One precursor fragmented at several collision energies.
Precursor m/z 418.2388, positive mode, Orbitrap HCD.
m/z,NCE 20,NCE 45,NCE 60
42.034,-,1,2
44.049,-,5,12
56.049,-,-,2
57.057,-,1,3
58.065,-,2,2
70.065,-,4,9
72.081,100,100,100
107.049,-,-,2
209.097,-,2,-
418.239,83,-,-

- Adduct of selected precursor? [M+H]+
- Fragment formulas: 72.081 C4H10N+, 44.049 C2H6N+
- Neutral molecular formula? C27H31NO3
- Connectivity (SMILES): CN(C)CCOc1ccc(C(=C(CCCO)c2ccccc2)c2ccc(O)cc2)cc1
